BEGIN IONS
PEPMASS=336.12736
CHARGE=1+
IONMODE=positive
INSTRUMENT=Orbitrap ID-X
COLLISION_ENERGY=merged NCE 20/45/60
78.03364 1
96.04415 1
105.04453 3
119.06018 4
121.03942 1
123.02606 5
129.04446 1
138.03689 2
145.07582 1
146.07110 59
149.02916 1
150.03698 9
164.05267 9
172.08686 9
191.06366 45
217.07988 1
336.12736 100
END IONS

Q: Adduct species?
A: [M+H]+
Q: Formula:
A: C18H17N5S
Q: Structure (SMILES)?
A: Cc1cccc2sc(N3CCN(c4ncccc4C#N)CC3)nc12
